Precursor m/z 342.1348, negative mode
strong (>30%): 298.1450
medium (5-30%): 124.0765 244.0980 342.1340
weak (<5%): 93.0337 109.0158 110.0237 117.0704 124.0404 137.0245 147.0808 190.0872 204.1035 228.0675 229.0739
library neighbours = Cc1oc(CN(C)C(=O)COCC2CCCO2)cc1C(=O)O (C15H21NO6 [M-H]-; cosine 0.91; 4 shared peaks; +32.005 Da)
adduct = [M-H]-
candidate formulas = C19H21NO5 (+0.3 ppm), C11H26ClN5O3S (-7.0 ppm), C16H25NO5S (-9.5 ppm); 55 CHNOPSFCl formulas within 10 ppm
formula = C19H21NO5
fragments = 298.1450 C18H20NO3-, 204.1035 C12H14NO2-, 124.0765 C7H10NO-
smiles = COc1cccc(C2CC2C(=O)N(C)Cc2cc(C(=O)O)c(C)o2)c1
instrument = Bruker timsTOF Pro 2
collision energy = stepped 20/40/60 eV
ccs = 194.9
